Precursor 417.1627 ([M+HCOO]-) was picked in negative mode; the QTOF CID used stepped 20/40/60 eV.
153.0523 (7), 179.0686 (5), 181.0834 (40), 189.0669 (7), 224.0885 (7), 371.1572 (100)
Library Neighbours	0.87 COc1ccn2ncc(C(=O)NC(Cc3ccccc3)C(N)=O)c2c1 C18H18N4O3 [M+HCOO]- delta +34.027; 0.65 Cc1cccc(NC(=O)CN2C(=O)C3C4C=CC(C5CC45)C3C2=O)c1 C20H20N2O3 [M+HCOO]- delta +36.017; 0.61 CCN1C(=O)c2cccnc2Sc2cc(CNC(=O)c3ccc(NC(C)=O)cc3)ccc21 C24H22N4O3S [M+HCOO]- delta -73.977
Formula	C21H22F2N2O2
Neutral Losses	CH2O2 (formic acid from the adduct) to 371.1572
Rdbe	11
Smiles	CC(=O)Nc1ccc(CNC(=O)C2(c3cc(F)cc(F)c3)CCCC2)cc1
Name	1-(3,5-difluorophenyl)-N-[(4-acetamidophenyl)methyl]cyclopentane-1-carboxamide
